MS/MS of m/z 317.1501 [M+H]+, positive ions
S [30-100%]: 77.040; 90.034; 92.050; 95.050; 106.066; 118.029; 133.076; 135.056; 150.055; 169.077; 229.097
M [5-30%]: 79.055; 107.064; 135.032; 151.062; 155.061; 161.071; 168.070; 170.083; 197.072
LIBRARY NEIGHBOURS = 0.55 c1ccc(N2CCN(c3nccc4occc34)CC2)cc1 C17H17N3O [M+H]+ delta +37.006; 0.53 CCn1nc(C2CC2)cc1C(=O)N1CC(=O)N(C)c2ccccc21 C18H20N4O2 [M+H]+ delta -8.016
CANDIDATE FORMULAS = C17H20N2O4 (+1.6 ppm), C10H17FN8O3 (+6.5 ppm), C12H26FO6P (-7.2 ppm); 46 CHNOPSFCl formulas within 10 ppm
FORMULA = C17H20N2O4
PRECURSOR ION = C17H21N2O4+
SMILES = COC(=O)c1ccc(N2CCOC(c3ccc(C)o3)C2)nc1C
INSTRUMENT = Bruker timsTOF Pro 2
COLLISION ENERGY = 60 eV
CCS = 172.8
